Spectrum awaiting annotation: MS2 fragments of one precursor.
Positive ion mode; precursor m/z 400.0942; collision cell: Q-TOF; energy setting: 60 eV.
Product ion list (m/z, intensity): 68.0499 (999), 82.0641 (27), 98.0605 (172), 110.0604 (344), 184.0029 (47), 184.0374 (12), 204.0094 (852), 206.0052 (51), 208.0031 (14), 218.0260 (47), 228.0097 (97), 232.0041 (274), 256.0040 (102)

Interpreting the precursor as [M+H]+ gives M = 400.0942 - 1.0073, i.e. 399.0869 Da.
Searched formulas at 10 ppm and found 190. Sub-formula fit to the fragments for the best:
C19H14FN3O6 +0.7 ppm, 98%
C17H16F3N3O3S +1.2 ppm, 100%
C15H19ClN5O4P +1.5 ppm, 100%
C15H13N9O3S +1.8 ppm, 100%
Both C17H16F3N3O3S and C15H13N9O3S annotate the same product ions, yet the formula is C17H16F3N3O3S (+1.2 ppm, RDBE 10).
Fragment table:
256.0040 C11H5F3NOS+, loss of C6H12N2O2
232.0041 C9H5F3NOS+, loss of C8H12N2O2
218.0260 C11H8NO2S+, loss of C6H9F3N2O
110.0604 C6H8NO+, loss of C11H9F3N2O2S
98.0605 C5H8NO+, loss of C12H9F3N2O2S
68.0499 C4H6N+, loss of C13H11F3N2O3S
Best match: C(C(=O)NCc1c(C)noc1C)C1Sc2ccc(C(F)(F)F)cc2NC1=O [C17H16F3N3O3S]
Can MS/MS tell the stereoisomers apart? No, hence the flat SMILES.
